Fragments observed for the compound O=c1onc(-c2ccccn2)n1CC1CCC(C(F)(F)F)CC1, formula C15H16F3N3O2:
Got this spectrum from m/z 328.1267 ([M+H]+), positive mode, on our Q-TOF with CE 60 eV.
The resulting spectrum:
tall (above 30% of base peak):
78.034 [C5H4N+]
medium (5-30%):
77.039 / 79.055 [C6H7+] / 97.046 / 120.056 / 123.061 / 125.077
short (below 5%):
77.020 [C3H3F2+] / 83.029 [C5H4F+] / 103.036 [C5H5F2+] / 105.070 / 109.045
Collision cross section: 171.4
